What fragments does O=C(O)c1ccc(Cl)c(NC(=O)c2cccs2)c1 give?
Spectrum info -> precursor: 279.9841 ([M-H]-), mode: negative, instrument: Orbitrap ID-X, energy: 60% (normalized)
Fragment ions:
# mass	RA
41.998	21
56.980	5
82.996	100
89.027	27
91.018	10
151.991	5
